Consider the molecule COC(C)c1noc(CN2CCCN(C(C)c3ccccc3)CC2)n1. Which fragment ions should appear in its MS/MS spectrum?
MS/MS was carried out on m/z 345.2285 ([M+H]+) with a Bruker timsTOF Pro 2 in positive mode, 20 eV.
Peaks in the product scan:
345.2286: 999 = C19H29N4O2+
113.1085: 701 = C6H13N2+
217.1710: 500 = C14H21N2+
287.1872: 483 = C16H23N4O+
105.0705: 394 = C8H9+
241.1664: 335 = C11H21N4O2+
183.1248: 267 = C8H15N4O+
239.1514: 23 = C11H19N4O2+
